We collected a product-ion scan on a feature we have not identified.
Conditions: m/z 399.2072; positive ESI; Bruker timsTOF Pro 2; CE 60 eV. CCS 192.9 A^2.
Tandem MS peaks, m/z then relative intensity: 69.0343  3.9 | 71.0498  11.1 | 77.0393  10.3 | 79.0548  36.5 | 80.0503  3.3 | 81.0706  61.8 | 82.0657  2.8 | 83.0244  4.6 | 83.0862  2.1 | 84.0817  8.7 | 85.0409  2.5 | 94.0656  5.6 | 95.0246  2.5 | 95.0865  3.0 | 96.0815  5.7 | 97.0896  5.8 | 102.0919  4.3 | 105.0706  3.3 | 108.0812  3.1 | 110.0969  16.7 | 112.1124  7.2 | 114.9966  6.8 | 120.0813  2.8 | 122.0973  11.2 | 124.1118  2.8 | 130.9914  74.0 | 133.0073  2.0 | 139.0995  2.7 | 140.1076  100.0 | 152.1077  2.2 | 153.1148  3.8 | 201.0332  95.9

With [M+H]+ as the ion type, we get M = 399.2072 - 1.0073 = 398.1999.
The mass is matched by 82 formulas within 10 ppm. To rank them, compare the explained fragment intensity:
C18H30N4O4S +2.9 ppm, 96%
C16H32FN2O6P +4.3 ppm, 90%
C21H26F4N2O +4.5 ppm, 79%
C18H30N4O4S accounts for the largest share of fragment intensity and is selected (+2.9 ppm, RDBE 6).
Here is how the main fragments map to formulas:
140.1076 C8H14NO+, loss of C10H17N3O3S
130.9914 C3H3N2O2S+, loss of C15H28N2O2
122.0973 C8H12N+, loss of C10H19N3O4S
110.0969 C7H12N+, loss of C11H19N3O4S
84.0817 C5H10N+, loss of C13H21N3O4S
81.0706 C6H9+, loss of C12H22N4O4S
79.0548 C6H7+, loss of C12H24N4O4S
77.0393 C6H5+, loss of C12H26N4O4S
71.0498 C4H7O+, loss of C14H24N4O3S
Explained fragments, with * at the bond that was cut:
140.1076 *C1COC2(CCCC2)CN1*
130.9914 *n1cc(S(*)(=O)=O)cn1
84.0817 *CC(*)CN(C)C
81.0706 *CC1(*)CCCC1
In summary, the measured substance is c1(S(=O)(=O)N2CC3(CCCC3)OCC2CN(C)C)cnn(C2CCOC2)c1, of composition C18H30N4O4S.
